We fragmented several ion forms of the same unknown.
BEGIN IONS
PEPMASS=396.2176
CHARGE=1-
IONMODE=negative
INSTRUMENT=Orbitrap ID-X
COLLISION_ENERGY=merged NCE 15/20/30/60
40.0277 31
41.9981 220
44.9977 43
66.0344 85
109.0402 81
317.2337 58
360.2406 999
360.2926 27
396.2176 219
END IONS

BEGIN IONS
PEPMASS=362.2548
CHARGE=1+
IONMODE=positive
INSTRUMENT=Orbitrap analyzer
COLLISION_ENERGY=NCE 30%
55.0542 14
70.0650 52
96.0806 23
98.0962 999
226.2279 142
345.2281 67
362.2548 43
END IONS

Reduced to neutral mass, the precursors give 361.2482 from 396.2176 as [M+Cl]-; 361.2475 from 362.2548 as [M+H]+.
Q: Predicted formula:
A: C19H31N5O2
Q: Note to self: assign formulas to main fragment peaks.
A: from the [M+H]+ precursor, 345.2281 C19H29N4O2+; 226.2279 C13H28N3+; 98.0962 C6H12N+; 70.0650 C4H8N+
Q: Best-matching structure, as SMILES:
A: CN1CCC(N2CCC(CCNC(=O)c3ccc(C(N)=O)[nH]3)CC2)CC1
